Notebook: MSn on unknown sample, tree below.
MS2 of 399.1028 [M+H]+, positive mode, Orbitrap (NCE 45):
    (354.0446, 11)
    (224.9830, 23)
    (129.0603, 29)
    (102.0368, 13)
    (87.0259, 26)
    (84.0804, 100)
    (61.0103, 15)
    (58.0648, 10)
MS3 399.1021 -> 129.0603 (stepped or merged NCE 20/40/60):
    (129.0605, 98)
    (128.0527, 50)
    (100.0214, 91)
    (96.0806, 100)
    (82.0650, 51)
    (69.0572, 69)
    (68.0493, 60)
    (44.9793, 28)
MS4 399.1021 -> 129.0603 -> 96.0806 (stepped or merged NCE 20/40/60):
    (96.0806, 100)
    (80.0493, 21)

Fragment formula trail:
C15H22F3N2O3S2+ -(C9H11F3NO3S)-> C6H11NS+ -(HS)-> C6H10N+
1. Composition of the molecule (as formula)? C15H21F3N2O3S2
2. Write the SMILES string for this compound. CN(C)CC1CSCCCN1S(=O)(=O)c1ccc(OC(F)(F)F)cc1
